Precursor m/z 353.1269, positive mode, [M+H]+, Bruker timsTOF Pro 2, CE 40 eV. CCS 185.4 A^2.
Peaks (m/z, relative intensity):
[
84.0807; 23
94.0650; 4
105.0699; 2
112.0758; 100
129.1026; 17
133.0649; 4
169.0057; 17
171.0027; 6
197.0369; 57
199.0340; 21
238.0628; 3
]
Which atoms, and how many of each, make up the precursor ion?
C17H22ClN2O4+
Which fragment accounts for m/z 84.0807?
C5H10N+
Write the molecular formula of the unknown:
C17H21ClN2O4
Tentative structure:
NC(=O)C1CCN(C(=O)Cc2cc(Cl)c3c(c2)OCCCO3)CC1
